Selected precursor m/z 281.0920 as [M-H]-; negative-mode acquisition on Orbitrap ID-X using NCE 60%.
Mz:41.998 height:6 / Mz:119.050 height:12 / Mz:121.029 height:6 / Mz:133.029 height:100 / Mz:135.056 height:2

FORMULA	C16H14N2O3
SMILES	NC(=O)c1cccc(NC(=O)C2COc3ccccc32)c1
